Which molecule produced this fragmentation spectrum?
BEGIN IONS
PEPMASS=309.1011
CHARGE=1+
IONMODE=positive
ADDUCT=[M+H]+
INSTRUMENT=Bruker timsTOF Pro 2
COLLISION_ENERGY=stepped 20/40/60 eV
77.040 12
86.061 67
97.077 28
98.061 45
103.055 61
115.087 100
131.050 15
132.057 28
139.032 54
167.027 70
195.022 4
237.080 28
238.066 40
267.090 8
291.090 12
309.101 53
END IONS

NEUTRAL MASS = 308.0928
DIAGNOSTIC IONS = 77.040 = phenyl
FORMULA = C15H17ClN2O3
SMILES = O=C1CCN(C(=O)C2COc3ccc(Cl)cc3C2)CCN1
